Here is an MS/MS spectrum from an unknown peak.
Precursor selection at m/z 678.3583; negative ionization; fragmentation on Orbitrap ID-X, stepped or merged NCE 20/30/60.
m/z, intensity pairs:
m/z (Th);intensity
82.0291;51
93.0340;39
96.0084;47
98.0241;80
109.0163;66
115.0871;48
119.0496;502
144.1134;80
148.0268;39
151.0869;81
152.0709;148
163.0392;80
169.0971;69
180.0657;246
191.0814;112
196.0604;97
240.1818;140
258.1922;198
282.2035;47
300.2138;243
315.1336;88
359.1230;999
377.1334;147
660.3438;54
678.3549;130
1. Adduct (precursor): [M-H]-
2. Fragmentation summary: 240.1818 C11H22N5O-; 119.0496 C8H7O-; 115.0871 C5H11N2O-; 98.0241 C4H4NO2-; 96.0084 C4H2NO2-; 93.0340 C6H5O-
3. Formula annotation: C30H49N9O9
4. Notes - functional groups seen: carboxylic acid, amide, phenol, primary amine, guanidine, benzene ring
5. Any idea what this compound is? Thymopentin
6. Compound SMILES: CC(C)C(NC(=O)C(CC(=O)O)NC(=O)C(CCCCN)NC(=O)C(N)CCCN=C(N)N)C(=O)NC(Cc1ccc(O)cc1)C(=O)O
